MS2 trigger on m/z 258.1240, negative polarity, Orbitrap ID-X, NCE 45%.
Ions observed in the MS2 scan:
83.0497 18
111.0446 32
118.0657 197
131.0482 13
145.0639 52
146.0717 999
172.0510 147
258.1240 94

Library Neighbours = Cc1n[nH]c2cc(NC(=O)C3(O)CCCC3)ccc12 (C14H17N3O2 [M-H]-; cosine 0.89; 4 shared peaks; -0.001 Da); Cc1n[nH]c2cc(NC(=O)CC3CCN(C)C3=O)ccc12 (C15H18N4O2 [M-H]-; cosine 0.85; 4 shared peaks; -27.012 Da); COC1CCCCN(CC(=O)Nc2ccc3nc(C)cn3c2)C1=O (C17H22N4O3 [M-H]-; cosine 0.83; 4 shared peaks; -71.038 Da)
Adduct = [M-H]-
Neutral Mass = 259.1321
Candidate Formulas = C9H18ClN7 (+0.2 ppm), C11H21ClF3N (-0.7 ppm), C14H17N3O2 (-3.1 ppm), C6H19ClFN7O (-4.2 ppm); 6 CHNOPSFCl formulas within 5 ppm
Formula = C14H17N3O2
Smiles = C1CC(C(=O)Nc2ccc3c(C)[nH]nc3c2)CCO1
